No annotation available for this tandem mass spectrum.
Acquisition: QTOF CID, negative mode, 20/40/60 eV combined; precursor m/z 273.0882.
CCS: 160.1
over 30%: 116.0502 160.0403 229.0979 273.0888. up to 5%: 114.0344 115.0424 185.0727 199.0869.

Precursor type [M-H]-; M(neutral) = 273.0882 + 1.0073 = 274.0955 Da.
With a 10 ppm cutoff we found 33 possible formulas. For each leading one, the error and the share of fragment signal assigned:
C14H14N2O4 +0.4 ppm, 100%
C7H20ClN4O3P -2.5 ppm, 100%
C8H15N6O3P +4.2 ppm, 100%
C7H19N2O7P +9.1 ppm, 99%
Fragment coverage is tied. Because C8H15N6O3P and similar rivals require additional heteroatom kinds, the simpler C14H14N2O4 is chosen (+0.4 ppm; RDBE 9).
Formulas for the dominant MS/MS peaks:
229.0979 C13H13N2O2-, loss of carbon dioxide (CO2)
116.0502 C8H6N-, loss of C6H7NO4
115.0424 C8H5N-, loss of C6H8NO4
Parts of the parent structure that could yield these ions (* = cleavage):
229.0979 *C1COCCN1C(=O)c1cccc2cc[nH]c12
116.0502 *c1cccc2cc[nH]c12
115.0424 *c1cccc2cc[nH]c12
On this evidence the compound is 4-(1H-indole-7-carbonyl)morpholine-3-carboxylic acid (C14H14N2O4), SMILES O=C(O)C1COCCN1C(=O)c1cccc2cc[nH]c12.
